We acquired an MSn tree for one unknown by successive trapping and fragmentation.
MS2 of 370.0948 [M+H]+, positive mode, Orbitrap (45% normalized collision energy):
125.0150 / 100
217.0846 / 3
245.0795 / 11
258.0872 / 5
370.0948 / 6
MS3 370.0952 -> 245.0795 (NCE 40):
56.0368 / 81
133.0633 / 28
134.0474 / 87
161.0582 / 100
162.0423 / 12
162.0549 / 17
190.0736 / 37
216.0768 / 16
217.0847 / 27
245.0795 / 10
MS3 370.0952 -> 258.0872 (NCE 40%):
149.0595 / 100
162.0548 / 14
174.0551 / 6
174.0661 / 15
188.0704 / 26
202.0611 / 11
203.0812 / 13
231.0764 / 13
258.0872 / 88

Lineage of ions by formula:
C19H17ClN3O3+ -(C7H6Cl)-> C12H11N3O3+
C19H17ClN3O3+ -(C6H5Cl)-> C13H12N3O3+
{"formula": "C19H16ClN3O3", "smiles": "O=c1c(NCc2ccccc2Cl)nccn1-c1ccc2c(c1)OCCO2"}
